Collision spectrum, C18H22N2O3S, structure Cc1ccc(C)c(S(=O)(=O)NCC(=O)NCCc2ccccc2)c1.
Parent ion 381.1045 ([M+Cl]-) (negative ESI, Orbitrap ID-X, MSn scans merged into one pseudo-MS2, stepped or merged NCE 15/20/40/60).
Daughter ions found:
63.9619|4 "O2S-",169.0321|16 "C8H9O2S-",184.0428|12,241.0650|11 "C10H13N2O3S-",345.1276|100 "C18H21N2O3S-"
